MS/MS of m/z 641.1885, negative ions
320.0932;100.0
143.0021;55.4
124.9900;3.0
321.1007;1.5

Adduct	[2M-H]-
Formula	C14H16ClN5O2
Precursor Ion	C28H31Cl2N10O4-
Smiles	CN1C(=O)CC(NC(=O)c2cc(Cl)c[nH]2)C1c1ccnn1C
Instrument	Bruker timsTOF Pro 2
Collision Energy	20/40/60 eV combined
Ccs	235.8
